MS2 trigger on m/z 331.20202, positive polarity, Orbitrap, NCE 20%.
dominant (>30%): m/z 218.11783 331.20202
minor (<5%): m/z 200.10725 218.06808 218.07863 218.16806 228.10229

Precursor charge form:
[M+H]+
Identify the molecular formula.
C19H26N2O3
Structure, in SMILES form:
CC(C(=O)NC1CCCC1)N1CC(C(=O)O)C(c2ccccc2)C1
